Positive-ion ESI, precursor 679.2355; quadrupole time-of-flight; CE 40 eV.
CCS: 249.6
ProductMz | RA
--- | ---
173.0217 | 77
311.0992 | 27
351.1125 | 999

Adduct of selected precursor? [2M+Na]+. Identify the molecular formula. C15H18F2N2O4. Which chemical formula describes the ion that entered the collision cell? C30H36F4N4NaO8+. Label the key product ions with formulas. 351.1125 C15H18F2N2NaO4+.
